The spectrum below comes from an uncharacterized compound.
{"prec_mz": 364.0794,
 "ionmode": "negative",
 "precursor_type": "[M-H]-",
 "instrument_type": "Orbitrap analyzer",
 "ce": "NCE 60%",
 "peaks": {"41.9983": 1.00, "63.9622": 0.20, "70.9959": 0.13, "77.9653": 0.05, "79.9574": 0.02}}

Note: [M-H]- assumed; M = 364.0794 + 1.0073 = 365.0867 Da.
Only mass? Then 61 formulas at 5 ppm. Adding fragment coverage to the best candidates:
C16H19N3O3S2 -0.3 ppm, 100%
C10H18F3N3O6S -0.5 ppm, 100%
C15H21ClFNO4S +0.8 ppm, 100%
C14H21FNO5PS +1.3 ppm, 100%
C13H17F2N3O5S +2.7 ppm, 100%
Result: C16H19N3O3S2 (-0.3 ppm, RDBE 9). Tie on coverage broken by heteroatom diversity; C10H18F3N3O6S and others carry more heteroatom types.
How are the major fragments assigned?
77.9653 NO2S-, loss of C16H18N2OS
63.9622 O2S-, loss of C16H18N3OS
41.9983 CNO-, loss of C15H18N2O2S2; cyanate
The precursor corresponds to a C16H19N3O3S2 species with structure CCCc1nc(C)c(C(=O)NS(=O)(=O)N2CCc3ccccc32)s1.
